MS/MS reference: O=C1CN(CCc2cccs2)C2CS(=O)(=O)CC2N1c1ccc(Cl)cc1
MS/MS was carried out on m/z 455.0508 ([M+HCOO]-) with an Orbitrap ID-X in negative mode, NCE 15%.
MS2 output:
strong (>30%): 44.998
medium (5-30%): 112.985 409.045
weak (<5%): 345.082 361.078 455.051
